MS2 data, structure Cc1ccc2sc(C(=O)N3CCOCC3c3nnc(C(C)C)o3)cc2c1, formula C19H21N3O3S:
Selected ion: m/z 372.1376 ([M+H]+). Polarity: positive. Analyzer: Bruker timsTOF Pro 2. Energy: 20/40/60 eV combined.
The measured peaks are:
m/z 103.055 | intensity 8,
m/z 147.027 | intensity 19 | label C9H7S+,
m/z 175.022 | intensity 100 | label C10H7OS+
Ion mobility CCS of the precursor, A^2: 192.9
